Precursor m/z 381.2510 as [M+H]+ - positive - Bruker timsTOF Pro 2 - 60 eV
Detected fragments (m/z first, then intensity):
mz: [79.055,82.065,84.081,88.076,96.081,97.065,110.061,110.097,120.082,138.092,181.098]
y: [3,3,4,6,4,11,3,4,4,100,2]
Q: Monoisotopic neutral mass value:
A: 380.2424
Q: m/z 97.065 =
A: C6H9O+
Q: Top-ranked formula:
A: C19H32N4O4
Q: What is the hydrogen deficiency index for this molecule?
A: 6
Q: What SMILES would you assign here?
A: C1(CNC(=O)NC2CC(=O)N3CCCCC23)(N2CCOCC2)CCOCC1
Q: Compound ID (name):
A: 1-{[4-(morpholin-4-yl)oxan-4-yl]methyl}-3-(3-oxo-octahydroindolizin-1-yl)urea
